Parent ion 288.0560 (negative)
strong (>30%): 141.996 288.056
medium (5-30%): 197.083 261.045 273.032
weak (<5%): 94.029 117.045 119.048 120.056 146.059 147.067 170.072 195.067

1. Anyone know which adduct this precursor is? [M-H]-
2. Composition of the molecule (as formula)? C12H11N5O2S
3. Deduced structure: Cc1cnn2cc(NS(=O)(=O)c3cccnc3)cnc12
4. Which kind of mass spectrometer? Orbitrap ID-X
5. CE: stepped or merged NCE 20/45/60
